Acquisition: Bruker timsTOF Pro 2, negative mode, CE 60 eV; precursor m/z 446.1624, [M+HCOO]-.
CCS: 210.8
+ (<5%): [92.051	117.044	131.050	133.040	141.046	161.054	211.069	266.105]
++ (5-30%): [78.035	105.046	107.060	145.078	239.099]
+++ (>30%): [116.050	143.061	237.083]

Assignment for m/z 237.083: C15H10FN2-. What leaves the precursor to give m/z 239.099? C9H9N3O3. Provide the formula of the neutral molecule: C23H20FN5O. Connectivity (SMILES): O=C(NCc1cccnc1)NCc1cn(-c2ccccc2)nc1-c1ccc(F)cc1.
